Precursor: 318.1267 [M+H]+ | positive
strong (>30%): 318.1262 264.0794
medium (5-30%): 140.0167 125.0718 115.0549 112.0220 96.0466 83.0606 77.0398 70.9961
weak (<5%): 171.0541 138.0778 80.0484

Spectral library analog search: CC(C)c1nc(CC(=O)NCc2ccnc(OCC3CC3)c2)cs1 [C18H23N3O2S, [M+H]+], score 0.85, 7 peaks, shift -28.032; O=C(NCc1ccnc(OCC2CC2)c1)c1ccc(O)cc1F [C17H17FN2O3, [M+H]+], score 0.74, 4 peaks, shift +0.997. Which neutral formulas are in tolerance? C16H19N3O2S (-1.2 ppm), C12H22ClF2NO4 (-3.5 ppm), C9H16FN9OS (+3.7 ppm), C13H21Cl2N5 (+6.4 ppm), C8H24ClN7S2 (-9.1 ppm); 49 CHNOPSFCl formulas within 10 ppm. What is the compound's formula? C16H19N3O2S. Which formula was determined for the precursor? C16H20N3O2S+. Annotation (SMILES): s1cc(CC(=O)NCc2ccnc(OCC3CC3)c2)nc1C. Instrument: Bruker timsTOF Pro 2. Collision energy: 20/40/60 eV combined. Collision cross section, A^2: 169.2.
